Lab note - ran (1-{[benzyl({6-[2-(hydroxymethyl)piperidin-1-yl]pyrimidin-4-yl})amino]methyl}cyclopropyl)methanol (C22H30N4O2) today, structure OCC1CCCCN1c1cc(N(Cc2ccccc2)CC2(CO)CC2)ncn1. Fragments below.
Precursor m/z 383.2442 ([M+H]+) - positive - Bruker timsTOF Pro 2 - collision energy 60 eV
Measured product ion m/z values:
strong (>30%): 91.0547 [C7H7+]
medium (5-30%): 215.1297 [C12H15N4+] 243.1605 [C14H19N4+] 281.1761 [C17H21N4+] 299.1860 [C17H23N4O+] 177.1132 [C9H13N4+] 203.1296 [C11H15N4+]
weak (<5%): 253.1449 [C15H17N4+]
CCS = 195.7
